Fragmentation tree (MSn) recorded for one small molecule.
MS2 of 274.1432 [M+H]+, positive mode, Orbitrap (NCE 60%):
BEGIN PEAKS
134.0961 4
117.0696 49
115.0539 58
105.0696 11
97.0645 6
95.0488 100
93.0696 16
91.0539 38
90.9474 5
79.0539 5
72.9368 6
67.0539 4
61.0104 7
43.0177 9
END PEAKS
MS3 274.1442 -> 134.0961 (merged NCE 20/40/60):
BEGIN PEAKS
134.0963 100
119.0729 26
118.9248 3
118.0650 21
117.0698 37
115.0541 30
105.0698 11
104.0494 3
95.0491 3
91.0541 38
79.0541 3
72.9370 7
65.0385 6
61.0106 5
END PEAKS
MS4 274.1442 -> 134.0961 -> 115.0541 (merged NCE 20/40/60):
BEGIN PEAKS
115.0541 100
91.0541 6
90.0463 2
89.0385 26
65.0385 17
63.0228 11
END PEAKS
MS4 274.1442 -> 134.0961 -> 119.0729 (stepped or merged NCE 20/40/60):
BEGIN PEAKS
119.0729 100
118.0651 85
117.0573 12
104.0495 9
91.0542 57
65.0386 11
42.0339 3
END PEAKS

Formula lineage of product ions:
C16H20NO3+ -(C7H8O3)-> C9H12N+ -(H5N)-> C9H7+
C16H20NO3+ -(C7H8O3)-> C9H12N+ -(CH3)-> C8H9N+
formula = C16H19NO3
smiles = OCC(NC(=O)Cc1ccc(C)o1)c1ccccc1C
